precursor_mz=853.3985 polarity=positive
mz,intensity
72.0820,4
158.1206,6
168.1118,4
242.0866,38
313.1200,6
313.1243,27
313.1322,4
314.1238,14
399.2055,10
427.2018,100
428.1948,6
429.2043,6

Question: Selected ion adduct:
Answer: [2M+H]+
Question: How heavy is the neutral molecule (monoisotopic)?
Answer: 426.1937
Question: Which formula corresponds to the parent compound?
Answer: C19H30N4O5S
Question: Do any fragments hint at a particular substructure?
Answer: 72.0820 = valine immonium
Question: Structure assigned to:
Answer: (2S)-2-(4-methoxybenzenesulfonamido)-3-methyl-N-[2-(4-methyl-3-oxopiperazin-1-yl)ethyl]butanamide
Question: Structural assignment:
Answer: COc1ccc(S(=O)(=O)NC(C(=O)NCCN2CCN(C)C(=O)C2)C(C)C)cc1
Question: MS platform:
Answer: Bruker timsTOF Pro 2
Question: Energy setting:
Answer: 60 eV
